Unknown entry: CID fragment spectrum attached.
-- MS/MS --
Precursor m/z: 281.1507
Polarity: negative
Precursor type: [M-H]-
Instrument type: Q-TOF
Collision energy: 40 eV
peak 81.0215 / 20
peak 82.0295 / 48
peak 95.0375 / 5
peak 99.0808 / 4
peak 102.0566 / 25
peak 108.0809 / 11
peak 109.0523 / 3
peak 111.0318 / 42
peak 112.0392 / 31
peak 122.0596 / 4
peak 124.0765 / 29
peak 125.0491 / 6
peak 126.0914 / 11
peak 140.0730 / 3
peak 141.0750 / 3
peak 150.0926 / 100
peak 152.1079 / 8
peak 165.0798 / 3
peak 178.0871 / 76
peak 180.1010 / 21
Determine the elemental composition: C14H22N2O4
Which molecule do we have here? 2-[1-(1-cyclopentyl-5-oxopyrrolidin-3-yl)-N-ethylformamido]acetic acid
Please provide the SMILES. CCN(CC(=O)O)C(=O)C1CC(=O)N(C2CCCC2)C1
